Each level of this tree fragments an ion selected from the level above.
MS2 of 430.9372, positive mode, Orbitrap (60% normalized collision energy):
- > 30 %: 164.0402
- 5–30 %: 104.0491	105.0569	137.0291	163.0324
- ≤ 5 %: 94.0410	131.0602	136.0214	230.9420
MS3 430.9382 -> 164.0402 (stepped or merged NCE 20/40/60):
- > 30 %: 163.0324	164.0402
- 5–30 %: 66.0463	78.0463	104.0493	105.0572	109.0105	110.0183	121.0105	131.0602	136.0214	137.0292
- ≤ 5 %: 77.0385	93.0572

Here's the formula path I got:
C14H12IN2O2S2+ -(C6H4IO2S)-> C8H8N2S+
{"adduct": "[M+H]+", "formula": "C14H11IN2O2S2", "smiles": "s1c(NS(=O)(=O)c2ccc(I)cc2)nc2c(C)cccc12"}
